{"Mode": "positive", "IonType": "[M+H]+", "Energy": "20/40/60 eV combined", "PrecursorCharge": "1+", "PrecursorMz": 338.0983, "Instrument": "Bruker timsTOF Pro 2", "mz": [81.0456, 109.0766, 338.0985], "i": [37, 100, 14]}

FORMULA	C14H20BrN5
SMILES	CCn1cc(CN2CCC(n3cc(Br)cn3)CC2)cn1
